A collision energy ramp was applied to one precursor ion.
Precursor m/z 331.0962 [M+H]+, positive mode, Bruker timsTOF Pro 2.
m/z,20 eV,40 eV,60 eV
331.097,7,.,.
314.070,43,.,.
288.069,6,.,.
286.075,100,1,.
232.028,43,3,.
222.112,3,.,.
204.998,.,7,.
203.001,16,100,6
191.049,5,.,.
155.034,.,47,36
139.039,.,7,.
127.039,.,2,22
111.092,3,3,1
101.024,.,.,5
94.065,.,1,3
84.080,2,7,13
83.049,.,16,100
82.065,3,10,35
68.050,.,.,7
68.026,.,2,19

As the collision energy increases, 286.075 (C12H16NO5S+) gives way to 83.049 (C5H7O+) as the dominant ion.
Fragments: 314.070 C13H16NO6S+; 286.075 C12H16NO5S+; 232.028 C8H10NO5S+; 203.001 C7H7O5S+; 127.039 C6H7O3+; 84.080 C5H10N+; 83.049 C5H7O+; 82.065 C5H8N+
Formula: C13H18N2O6S
Smiles: COC(=O)c1cc(S(=O)(=O)N2CCC(C(N)=O)CC2)c(C)o1
